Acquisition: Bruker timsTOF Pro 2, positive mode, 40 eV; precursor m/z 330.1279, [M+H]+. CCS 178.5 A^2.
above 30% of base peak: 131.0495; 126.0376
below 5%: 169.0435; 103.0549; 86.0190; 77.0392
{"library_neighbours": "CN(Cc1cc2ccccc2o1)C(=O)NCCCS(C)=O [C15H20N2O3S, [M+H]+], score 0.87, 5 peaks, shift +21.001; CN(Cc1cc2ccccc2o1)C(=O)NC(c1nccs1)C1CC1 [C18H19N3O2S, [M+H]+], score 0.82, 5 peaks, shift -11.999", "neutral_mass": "329.1198", "formula": "C17H19N3O2S", "fragments": "169.0435 C7H9N2OS+, 131.0495 C9H7O+, 126.0376 C6H8NS+", "smiles": "Cc1nc(CNC(=O)N(C)Cc2cc3ccccc3o2)sc1C"}
